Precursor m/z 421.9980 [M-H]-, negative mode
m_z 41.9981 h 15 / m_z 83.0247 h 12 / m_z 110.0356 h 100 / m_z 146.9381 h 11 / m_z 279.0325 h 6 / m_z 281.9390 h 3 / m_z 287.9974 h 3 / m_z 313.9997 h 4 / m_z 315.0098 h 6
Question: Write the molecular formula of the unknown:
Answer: C17H12Cl3N5O2
Question: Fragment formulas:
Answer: 110.0356 C4H4N3O-; 41.9981 CNO-
Question: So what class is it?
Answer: Benzenoids > Benzene and substituted derivatives > Benzophenones
Question: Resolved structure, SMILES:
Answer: NC(=O)c1nnn(Cc2cc(Cl)c(C(=O)c3ccc(Cl)cc3)c(Cl)c2)c1N
Question: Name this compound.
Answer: Carboxyamidotriazole
Question: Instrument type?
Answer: Orbitrap ID-X
Question: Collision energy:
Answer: NCE 30%
